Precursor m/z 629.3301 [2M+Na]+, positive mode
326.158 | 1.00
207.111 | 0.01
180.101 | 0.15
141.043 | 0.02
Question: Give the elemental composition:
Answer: C15H21N5O2
Question: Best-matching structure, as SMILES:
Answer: COC(=O)C(NCc1nnnn1-c1ccccc1)C(C)(C)C
Question: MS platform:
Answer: Bruker timsTOF Pro 2
Question: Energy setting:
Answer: 40 eV
Question: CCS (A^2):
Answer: 246.5
